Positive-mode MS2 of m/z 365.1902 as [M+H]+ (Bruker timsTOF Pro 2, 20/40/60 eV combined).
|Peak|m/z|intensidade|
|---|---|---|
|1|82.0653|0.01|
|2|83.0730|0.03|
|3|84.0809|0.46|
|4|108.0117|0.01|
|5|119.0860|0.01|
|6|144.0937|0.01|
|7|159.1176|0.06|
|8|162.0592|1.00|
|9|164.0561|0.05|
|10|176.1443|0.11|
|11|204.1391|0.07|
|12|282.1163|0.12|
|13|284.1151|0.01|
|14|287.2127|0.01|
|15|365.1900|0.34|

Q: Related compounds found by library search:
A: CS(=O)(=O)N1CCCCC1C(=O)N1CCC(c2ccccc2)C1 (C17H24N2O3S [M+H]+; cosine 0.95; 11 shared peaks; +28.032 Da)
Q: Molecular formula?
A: C19H28N2O3S
Q: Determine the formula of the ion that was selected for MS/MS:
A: C19H29N2O3S+
Q: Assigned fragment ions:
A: 176.1443 C12H18N+, 162.0592 C6H12NO2S+, 84.0809 C5H10N+
Q: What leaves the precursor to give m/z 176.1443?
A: C7H11NO3S
Q: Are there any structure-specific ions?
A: 84.0809 = tetrahydropyridinium (piperidine type)
Q: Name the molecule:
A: 2-[3-(3,5-dimethylphenyl)pyrrolidine-1-carbonyl]-1-methanesulfonylpiperidine
Q: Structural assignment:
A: Cc1cc(C)cc(C2CCN(C(=O)C3CCCCN3S(C)(=O)=O)C2)c1
